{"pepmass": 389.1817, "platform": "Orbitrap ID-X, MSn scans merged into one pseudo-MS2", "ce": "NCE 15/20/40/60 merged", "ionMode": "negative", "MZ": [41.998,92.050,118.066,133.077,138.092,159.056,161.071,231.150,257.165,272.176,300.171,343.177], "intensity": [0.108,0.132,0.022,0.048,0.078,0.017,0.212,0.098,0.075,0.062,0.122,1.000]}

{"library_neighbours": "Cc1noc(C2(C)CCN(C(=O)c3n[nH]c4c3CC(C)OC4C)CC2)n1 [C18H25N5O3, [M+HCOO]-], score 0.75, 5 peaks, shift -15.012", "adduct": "[M+HCOO]-", "candidate_formulas": "C16H23F3N4O (+3.2 ppm), C14H29FO8 (-3.3 ppm), C18H24N4O3 (-3.9 ppm), C10H26ClFN8O2 (-4.7 ppm); 25 CHNOPSFCl formulas within 5 ppm", "formula": "C18H24N4O3", "smiles": "c1(NC(=O)CCC2CCNCC2)cccc(C2(C)NC(=O)NC2=O)c1"}
